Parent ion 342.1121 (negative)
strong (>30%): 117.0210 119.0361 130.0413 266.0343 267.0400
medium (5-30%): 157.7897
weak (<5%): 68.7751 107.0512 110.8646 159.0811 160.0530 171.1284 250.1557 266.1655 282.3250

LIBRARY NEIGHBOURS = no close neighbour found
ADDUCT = [M-H]-
FORMULA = C17H18ClN5O
FRAGMENTS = 130.0413 C7H4N3-; 119.0361 C5H3N4-; 117.0210 C5HN4-
SMILES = CN1CCOC(C(Nc2cnc(C#N)cn2)c2ccc(Cl)cc2)C1
INSTRUMENT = Bruker timsTOF Pro 2
COLLISION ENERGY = 60 eV
CCS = 250.8
